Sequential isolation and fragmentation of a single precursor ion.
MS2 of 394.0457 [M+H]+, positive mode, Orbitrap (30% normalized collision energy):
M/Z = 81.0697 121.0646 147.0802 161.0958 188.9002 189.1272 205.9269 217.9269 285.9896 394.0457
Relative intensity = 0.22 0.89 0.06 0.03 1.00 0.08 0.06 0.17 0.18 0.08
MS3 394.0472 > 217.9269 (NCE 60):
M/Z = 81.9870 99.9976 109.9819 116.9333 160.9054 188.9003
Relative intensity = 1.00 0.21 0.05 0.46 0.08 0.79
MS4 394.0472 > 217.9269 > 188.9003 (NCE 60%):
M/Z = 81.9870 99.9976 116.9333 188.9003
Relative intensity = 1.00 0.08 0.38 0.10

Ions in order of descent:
C18H21BrNO2S+ -(C12H16O)-> C6H5BrNOS+ -(CH3N)-> C5H2BrOS+
Best-fit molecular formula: C18H20BrNO2S
Give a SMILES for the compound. COc1ccc(C2CCCCN(C(=O)c3cc(Br)cs3)C2)cc1
